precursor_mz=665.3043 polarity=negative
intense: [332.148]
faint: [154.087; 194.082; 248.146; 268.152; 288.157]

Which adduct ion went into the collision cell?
[2M-H]-
Q: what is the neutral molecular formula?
C16H22F3NO3
SMILES:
N1(C(=O)C2CCCC(C(F)(F)F)C2)CCC2(CC1)CC2C(=O)O
MS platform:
Bruker timsTOF Pro 2
CE:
stepped 20/40/60 eV
CCS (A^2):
246.7
